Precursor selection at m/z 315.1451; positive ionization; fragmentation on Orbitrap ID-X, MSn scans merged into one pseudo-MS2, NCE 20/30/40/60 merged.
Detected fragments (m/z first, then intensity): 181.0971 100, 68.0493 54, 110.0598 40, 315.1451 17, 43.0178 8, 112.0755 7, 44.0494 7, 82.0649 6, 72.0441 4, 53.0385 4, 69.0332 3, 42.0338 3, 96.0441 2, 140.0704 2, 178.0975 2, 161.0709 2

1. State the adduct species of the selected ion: [M+H]+
2. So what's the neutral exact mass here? 314.1379
3. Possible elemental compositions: C16H18N4O3 (-0.2 ppm), C12H22F3N2O2P (+2.3 ppm), C11H27ClN4S2 (+4.0 ppm); 21 CHNOPSFCl formulas within 5 ppm
4. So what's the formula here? C16H18N4O3
5. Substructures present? amide; furan; pyrazole
6. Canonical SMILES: Cc1noc(C)c1CC(=O)NCCn1cc(-c2ccoc2)cn1
